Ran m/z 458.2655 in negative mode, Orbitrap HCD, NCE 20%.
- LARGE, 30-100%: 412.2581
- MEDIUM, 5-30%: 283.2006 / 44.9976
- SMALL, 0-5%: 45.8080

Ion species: [M+HCOO]-. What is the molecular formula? C24H35N3O3. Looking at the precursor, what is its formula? C25H36N3O5-. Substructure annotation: amide, benzene ring, indole. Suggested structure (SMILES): C(Cc1c[nH]c2ccccc12)(NC(=O)C1CCC(C)CC1)C(=O)NCCCOCC. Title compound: N-(3-ETHOXYPROPYL)-3-(1H-INDOL-3-YL)-2-[(4-METHYLCYCLOHEXYL)FORMAMIDO]PROPANAMIDE.
